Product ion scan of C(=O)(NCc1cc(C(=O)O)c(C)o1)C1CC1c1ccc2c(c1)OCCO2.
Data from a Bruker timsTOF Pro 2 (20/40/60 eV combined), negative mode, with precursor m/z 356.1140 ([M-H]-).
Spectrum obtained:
> 30 %: 110.0616 [C6H8NO-]	312.1254 [C18H18NO4-]	356.1144 [C19H18NO6-]
5–30 %: 105.0343 [C7H5O-]	255.0529
≤ 5 %: 122.0602 [C7H8NO-]	135.0328 [C7H5NO2-]	148.0423 [C8H6NO2-]	161.0229 [C9H5O3-]	218.0819 [C12H12NO3-]
Collision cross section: 182.1
